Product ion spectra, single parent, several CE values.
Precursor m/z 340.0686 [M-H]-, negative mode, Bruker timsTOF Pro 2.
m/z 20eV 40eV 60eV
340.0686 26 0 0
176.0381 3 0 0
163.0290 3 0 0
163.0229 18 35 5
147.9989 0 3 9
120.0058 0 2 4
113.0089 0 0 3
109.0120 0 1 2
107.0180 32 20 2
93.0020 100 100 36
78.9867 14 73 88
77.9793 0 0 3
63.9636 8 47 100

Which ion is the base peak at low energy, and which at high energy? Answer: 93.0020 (C2H5O2S-) and 63.9636 (O2S-), respectively.
Q: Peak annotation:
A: 163.0229 C9H7OS-, 107.0180 C3H7O2S-, 93.0020 C2H5O2S-, 78.9867 CH3O2S-, 63.9636 O2S-
Q: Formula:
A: C15H19NO4S2
Q: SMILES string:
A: CCS(=O)(=O)CC(C)NC(=O)c1ccc(-c2ccc(C)o2)s1
